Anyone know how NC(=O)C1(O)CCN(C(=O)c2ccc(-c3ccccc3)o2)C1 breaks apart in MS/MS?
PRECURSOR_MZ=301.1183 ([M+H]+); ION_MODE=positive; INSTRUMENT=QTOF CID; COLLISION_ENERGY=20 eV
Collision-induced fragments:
{"mzs": [86.060, 113.071, 129.066, 157.061, 171.045, 256.097, 301.118], "intensities": [34, 56, 182, 356, 999, 57, 411], "ann": ["C4H8NO+", "C5H9N2O+", "C5H9N2O2+", "C6H9N2O3+", "C11H7O2+", "C15H14NO3+", "C16H17N2O4+"]}
